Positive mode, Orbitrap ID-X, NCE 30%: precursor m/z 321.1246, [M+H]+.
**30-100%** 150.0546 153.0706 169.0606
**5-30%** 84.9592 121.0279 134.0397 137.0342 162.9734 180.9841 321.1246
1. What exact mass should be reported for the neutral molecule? 320.1172
2. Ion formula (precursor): C16H18FN2O4+
3. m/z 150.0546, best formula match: C8H8NO2+
4. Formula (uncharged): C16H17FN2O4
5. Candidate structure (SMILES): COc1ccc(C(C)NC(=O)c2c[nH]c(=O)cc2OC)cc1F
